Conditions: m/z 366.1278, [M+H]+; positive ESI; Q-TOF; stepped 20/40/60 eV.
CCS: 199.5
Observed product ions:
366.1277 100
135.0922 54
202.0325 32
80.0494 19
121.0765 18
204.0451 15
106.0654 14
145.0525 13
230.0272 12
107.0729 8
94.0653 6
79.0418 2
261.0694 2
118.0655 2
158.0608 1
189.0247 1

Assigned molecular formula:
C20H19N3O2S
Functional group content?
amide; benzene ring; pyridine; thiazole
What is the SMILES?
CC(c1ccncc1)N(C)C(=O)c1cnc(-c2ccc3c(c2)CCO3)s1
